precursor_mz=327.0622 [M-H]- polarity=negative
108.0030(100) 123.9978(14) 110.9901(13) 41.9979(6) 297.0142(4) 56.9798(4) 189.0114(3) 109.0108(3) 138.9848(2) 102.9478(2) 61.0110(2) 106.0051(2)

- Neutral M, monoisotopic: 328.0704
- Write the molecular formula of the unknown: C17H16N2OS2
- Formula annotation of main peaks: 297.0142 C15H9N2OS2-; 189.0114 C9H5N2OS-; 108.0030 C6H4S-; 41.9979 CNO-
- Which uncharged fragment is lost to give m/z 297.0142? C2H6
- Any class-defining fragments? 41.9979 = cyanate
- Substructure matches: amide; thioether; benzene ring; thiazole
- SMILES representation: CCSc1cccc(C(=O)Nc2ccc3nc(C)sc3c2)c1
- MS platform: Orbitrap ID-X
- Which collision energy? NCE 60%
